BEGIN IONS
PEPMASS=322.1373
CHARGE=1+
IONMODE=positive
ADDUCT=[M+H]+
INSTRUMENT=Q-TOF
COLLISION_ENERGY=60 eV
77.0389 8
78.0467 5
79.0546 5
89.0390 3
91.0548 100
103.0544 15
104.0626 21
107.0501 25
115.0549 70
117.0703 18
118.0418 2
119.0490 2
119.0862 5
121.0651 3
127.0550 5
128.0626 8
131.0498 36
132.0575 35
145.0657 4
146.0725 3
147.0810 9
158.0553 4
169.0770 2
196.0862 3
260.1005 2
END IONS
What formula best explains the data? C16H17F2N3O2
Identify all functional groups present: amide, methoxy, benzene ring, pyrazole
SMILES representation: COc1cccc(C2(C(=O)Nc3ccn(CC(F)F)n3)CC2)c1
